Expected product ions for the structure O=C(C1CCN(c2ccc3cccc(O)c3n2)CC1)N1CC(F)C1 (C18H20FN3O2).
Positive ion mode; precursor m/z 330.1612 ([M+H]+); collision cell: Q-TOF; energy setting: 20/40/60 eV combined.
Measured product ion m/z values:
330.163 999 C18H21FN3O2+
255.114 244 C15H15N2O2+
227.119 193
225.104 47
199.088 102
173.072 465
145.053 42 C9H7NO+
144.045 94
